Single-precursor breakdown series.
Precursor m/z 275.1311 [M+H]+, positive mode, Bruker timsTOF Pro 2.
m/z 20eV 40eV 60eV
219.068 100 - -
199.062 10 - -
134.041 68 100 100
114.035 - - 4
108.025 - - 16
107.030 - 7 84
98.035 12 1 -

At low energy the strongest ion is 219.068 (C10H8FN4O+), but at high energy 134.041 (C8H5FN+) outgrows it.
1. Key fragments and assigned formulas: 219.068 C10H8FN4O+; 199.062 C10H7N4O+; 134.041 C8H5FN+; 107.030 C7H4F+; 98.035 C3H4N3O+
2. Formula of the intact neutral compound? C14H15FN4O
3. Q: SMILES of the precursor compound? CC(C)(C)n1ncn(Cc2ccc(F)c(C#N)c2)c1=O
